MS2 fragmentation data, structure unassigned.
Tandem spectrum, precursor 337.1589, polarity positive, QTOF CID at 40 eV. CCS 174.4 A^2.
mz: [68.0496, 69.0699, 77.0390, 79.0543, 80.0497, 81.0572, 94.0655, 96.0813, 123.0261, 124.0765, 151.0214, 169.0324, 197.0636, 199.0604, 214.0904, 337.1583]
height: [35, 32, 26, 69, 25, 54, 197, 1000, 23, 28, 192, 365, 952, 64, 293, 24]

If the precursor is [M+H]+, then M = 337.1589 - 1.0073 = 336.1516 Da.
Taking C17H24N2O3S from the 50 candidates at 10 ppm (+2.6 ppm error, RDBE 7).
Reading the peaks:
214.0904 C10H16NO2S+, loss of C7H9NO
197.0636 C10H13O2S+, loss of C7H12N2O
169.0324 C8H9O2S+, loss of C9H16N2O
151.0214 C8H7OS+, loss of C9H18N2O2
96.0813 C6H10N+, loss of C11H15NO3S
94.0655 C6H8N+, loss of C11H17NO3S
81.0572 C5H7N+, loss of C12H18NO3S
79.0543 C6H7+, loss of C11H18N2O3S
68.0496 C4H6N+, loss of C13H19NO3S
Annotated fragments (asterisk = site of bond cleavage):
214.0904 *NCCc1ccccc1S(=O)(=O)CC
197.0636 *CCc1ccccc1S(=O)(=O)CC
169.0324 *c1ccccc1S(=O)(=O)CC
96.0813 *C12CCC1CNC2
Identity: rac-(1R,5R)-N-{2-[2-(ethanesulfonyl)phenyl]ethyl}-3-azabicyclo[3.2.0]heptane-1-carboxamide, C17H24N2O3S, structure CCS(=O)(=O)c1ccccc1CCNC(=O)C12CCC1CNC2.
